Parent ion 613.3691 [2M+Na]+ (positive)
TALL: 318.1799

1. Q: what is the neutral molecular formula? C15H25N3O3
2. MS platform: Bruker timsTOF Pro 2
3. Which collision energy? 20 eV
4. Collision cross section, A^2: 242.8
